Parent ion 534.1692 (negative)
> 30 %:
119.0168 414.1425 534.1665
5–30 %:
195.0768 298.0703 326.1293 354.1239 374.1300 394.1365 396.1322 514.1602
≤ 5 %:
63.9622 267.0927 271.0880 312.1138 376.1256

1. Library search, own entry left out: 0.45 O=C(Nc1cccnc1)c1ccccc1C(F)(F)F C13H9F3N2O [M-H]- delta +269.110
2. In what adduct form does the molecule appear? [M-H]-
3. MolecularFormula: C23H29F4N3O5S
4. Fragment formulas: 354.1239 C17H16F4N3O-; 119.0168 C4H7O2S-
5. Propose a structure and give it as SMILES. C1CC1NC(=O)C(=O)C(CC)NC(=O)C(CS(=O)(=O)CC1CC1)NC(c1ccc(F)cc1)C(F)(F)F
6. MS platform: Orbitrap ID-X
7. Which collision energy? NCE 15
